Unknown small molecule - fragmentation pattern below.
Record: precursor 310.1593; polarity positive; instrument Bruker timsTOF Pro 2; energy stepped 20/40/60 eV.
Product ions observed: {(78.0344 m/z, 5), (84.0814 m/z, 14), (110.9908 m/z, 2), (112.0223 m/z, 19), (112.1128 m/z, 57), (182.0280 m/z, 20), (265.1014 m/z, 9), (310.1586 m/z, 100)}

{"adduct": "[M+H]+", "diagnostic_ions": "84.0814 = tetrahydropyridinium (piperidine type)", "formula": "C15H23N3O2S", "rdbe": "6", "smiles": "CCN1CCCC(NC(=O)c2ccc(CNC(C)=O)s2)C1", "name": "5-(acetamidomethyl)-N-(1-ethylpiperidin-3-yl)thiophene-2-carboxamide"}
